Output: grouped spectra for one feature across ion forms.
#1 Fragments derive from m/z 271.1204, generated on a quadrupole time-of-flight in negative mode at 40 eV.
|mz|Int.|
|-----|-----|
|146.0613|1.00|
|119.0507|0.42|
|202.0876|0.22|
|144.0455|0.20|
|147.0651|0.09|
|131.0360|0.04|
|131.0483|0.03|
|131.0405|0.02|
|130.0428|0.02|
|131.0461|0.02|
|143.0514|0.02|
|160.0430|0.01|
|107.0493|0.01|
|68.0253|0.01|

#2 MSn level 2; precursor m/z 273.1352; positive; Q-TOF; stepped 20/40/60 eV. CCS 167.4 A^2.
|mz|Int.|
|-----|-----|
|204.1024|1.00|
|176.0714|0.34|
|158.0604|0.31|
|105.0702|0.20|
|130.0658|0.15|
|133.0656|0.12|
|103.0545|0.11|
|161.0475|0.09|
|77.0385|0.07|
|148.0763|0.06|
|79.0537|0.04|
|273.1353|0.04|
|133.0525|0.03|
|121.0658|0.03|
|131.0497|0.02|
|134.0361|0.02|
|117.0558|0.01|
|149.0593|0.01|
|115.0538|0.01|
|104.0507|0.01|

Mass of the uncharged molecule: 272.1277 from 271.1204 as [M-H]-, 272.1279 from 273.1352 as [M+H]+.
- MolecularFormula: C14H16N4O2
- Which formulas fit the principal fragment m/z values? from the [M-H]- precursor, 202.0876 C12H12NO2-; 146.0613 C9H8NO-; 144.0455 C9H6NO-; 131.0360 C6H3N4-; 119.0507 C8H7O-
- Which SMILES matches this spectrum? O=C(CCn1ccnn1)N1CCc2ccc(O)cc2C1
- Known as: 1-(7-hydroxy-1,2,3,4-tetrahydroisoquinolin-2-yl)-3-(1H-1,2,3-triazol-1-yl)propan-1-one
